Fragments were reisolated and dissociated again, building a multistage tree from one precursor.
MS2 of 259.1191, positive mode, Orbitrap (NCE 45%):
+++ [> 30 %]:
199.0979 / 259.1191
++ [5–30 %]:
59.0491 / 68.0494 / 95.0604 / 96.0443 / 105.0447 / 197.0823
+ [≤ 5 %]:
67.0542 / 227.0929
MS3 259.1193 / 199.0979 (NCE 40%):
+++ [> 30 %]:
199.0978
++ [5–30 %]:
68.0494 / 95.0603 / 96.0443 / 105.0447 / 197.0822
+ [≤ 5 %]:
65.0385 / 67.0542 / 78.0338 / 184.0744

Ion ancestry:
C13H15N4O2+, minus C2H4O2 gives C11H11N4+
1. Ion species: [M+H]+
2. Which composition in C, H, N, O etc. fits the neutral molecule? C13H14N4O2
3. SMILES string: COC(=O)C1CCn2c(nnc2-c2cccnc2)C1
